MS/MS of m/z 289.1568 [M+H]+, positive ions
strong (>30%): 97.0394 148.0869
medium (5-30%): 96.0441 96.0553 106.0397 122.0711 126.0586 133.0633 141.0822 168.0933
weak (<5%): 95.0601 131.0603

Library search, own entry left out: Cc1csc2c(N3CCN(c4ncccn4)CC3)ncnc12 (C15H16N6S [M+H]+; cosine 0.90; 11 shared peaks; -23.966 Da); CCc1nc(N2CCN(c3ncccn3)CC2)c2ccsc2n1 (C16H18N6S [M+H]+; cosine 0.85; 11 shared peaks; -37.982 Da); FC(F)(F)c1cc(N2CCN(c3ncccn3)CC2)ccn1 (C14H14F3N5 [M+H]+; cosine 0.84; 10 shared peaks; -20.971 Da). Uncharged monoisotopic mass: 288.1499. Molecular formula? C14H17FN6. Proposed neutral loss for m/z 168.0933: C6H7N3. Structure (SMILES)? CCc1ncnc(N2CCN(c3ncccn3)CC2)c1F. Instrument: Orbitrap ID-X. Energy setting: NCE 60%.
